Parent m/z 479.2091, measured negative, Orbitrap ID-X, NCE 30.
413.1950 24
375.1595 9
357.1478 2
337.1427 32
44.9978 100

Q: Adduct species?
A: [M+HCOO]-
Q: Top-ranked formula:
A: C24H31FO6
Q: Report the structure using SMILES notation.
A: C1(=O)C=CC2(C)C(=C1)CCC1C3CC4OC(C)(C)OC4(C(=O)CO)C3(C)CC(O)C12F
Q: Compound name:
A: Triamcinolone acetonide
